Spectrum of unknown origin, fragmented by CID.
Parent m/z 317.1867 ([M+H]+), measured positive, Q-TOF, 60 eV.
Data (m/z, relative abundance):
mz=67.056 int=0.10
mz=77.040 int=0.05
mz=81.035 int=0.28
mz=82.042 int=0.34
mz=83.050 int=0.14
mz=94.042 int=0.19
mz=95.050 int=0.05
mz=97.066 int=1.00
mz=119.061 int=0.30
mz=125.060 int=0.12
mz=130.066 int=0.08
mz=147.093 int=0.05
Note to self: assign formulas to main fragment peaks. 119.061 C7H7N2+; 97.066 C6H9O+; 94.042 C6H6O+; 82.042 C5H6O+; 81.035 C5H5O+
Annotation, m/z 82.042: C5H6O+
Which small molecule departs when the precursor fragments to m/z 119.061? C11H18O3
What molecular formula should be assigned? C18H24N2O3
Report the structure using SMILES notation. COCc1ccc(CNc2ccccc2N2CCC(O)CC2)o1
Chemical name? 1-[2-({[5-(methoxymethyl)furan-2-yl]methyl}amino)phenyl]piperidin-4-ol
